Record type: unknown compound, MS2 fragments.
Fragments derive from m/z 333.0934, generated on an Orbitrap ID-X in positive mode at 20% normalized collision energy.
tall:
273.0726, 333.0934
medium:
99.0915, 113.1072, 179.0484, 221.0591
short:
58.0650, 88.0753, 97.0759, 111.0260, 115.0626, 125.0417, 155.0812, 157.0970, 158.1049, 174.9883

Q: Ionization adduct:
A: [M+H]+
Q: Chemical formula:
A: C13H20N2O4S2
Q: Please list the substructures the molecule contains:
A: carboxylic acid, tertiary amine, sulfonamide, piperazine, thiophene
Q: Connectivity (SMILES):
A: Cc1cc(C)c(S(=O)(=O)N2CCN(CCC(=O)O)CC2)s1
